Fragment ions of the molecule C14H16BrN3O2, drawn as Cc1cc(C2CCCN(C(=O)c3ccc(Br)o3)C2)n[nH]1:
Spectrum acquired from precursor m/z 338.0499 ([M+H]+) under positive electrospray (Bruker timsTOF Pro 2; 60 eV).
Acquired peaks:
BEGIN PEAKS
93.059|4%
94.065|4%
95.061|41%
109.077|3%
116.934|32%
121.077|5%
133.077|4%
144.929|7%
147.093|6%
149.108|7%
172.924|100%
END PEAKS
